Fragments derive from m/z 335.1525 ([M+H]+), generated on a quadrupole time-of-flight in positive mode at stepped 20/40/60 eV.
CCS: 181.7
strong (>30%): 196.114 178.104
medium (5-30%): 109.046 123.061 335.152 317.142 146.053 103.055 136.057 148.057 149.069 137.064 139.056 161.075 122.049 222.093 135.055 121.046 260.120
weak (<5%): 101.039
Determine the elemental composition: C16H19FN4O3
Structural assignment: Cc1nonc1CNC(=O)N1CC(C)OC(c2ccc(F)cc2)C1
